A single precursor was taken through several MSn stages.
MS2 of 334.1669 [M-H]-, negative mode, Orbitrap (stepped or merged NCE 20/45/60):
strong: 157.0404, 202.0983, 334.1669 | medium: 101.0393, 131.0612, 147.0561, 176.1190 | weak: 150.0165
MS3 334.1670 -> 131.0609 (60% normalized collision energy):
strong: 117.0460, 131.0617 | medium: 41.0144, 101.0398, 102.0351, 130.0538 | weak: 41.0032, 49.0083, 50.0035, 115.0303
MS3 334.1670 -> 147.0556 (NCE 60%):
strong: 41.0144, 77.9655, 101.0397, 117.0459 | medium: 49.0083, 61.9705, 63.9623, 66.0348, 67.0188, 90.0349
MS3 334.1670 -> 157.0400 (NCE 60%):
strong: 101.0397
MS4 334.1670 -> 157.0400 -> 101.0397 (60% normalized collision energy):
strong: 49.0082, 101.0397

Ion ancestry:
C19H20N5O- -(C11H13N3O)-> C8H7N2-
C19H20N5O- -(C10H15N3)-> C9H5N2O- -(CN2O)-> C8H5-
Which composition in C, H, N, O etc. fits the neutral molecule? C19H21N5O. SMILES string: c1ccc2n[nH]c(CC(=O)Nc3cc(C4CC5CCC4C5)[nH]n3)c2c1.
